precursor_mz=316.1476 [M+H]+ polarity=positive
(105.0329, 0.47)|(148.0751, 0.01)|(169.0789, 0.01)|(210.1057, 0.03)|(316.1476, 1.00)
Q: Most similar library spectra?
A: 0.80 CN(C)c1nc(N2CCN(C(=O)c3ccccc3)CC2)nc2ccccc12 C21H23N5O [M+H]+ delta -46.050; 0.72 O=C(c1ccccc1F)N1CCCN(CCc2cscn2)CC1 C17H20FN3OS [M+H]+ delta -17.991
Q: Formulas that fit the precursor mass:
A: C17H21N3OS (-0.7 ppm), C9H25N5O3S2 (+1.4 ppm), C14H19F2N3O3 (+2.8 ppm), C13H24ClF2NO3 (-3.0 ppm), C18H22NO2P (+4.8 ppm); 15 CHNOPSFCl formulas within 5 ppm
Q: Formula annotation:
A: C17H21N3OS
Q: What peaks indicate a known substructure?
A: 105.0329 = benzoyl
Q: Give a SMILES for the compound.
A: N1(C(=O)c2ccccc2)CCN(c2ncc(C(C)C)s2)CC1
Q: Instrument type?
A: Orbitrap ID-X
Q: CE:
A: 20% (normalized)
